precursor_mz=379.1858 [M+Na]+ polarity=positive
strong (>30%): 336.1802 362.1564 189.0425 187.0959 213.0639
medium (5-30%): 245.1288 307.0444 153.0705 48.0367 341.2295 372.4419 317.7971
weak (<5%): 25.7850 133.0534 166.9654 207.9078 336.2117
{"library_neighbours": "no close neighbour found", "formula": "C18H24N6O2", "fragments": "362.1564 C18H21N5NaO2+, 336.1802 C17H23N5NaO+, 245.1288 C14H17N2O2+, 213.0639 C10H10N2NaO2+, 187.0959 C8H12N4Na+", "groups": "amide; urea; benzene ring", "smiles": "C(=O)(NC1CCCn2nc(CC)nc21)C(Cc1ccccc1)NC(N)=O", "instrument": "Bruker timsTOF Pro 2", "collision_energy": "40 eV", "ccs": "259.0"}
